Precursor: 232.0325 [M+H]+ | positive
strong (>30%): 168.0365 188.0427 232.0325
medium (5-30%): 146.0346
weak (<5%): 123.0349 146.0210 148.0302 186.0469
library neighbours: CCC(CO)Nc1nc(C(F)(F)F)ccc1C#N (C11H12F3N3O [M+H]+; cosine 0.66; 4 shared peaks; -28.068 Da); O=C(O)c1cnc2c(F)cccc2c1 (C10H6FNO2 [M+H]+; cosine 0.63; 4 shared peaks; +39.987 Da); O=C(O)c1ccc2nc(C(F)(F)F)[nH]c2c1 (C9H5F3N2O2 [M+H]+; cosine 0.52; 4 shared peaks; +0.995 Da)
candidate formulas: C8H4F3N3O2 (-1.5 ppm), C5H11ClFN3O2S (+3.3 ppm), C10H8ClF2NO (-4.4 ppm); 9 CHNOPSFCl formulas within 5 ppm
formula: C8H4F3N3O2
fragments: 188.0427 C7H5F3N3+; 168.0365 C7H4F2N3+; 146.0346 C7H4N3O+
smiles: O=C(O)c1nnc2c(C(F)(F)F)cccn12
instrument: Orbitrap ID-X
collision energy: 30% (normalized)
